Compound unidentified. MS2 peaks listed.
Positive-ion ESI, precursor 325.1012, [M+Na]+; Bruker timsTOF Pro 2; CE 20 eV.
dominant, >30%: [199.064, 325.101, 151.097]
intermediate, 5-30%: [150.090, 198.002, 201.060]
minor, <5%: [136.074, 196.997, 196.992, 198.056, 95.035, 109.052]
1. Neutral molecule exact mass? 302.1123
2. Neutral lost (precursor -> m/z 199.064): C6H8NS
3. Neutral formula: C13H22N2O2S2
4. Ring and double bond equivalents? 4
5. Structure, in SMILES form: CCc1nc(CS(=O)C(C)C(=O)NCC(C)C)cs1
6. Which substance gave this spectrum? 2-[(2-ethyl-1,3-thiazol-4-yl)methanesulfinyl]-N-(2-methylpropyl)propanamide
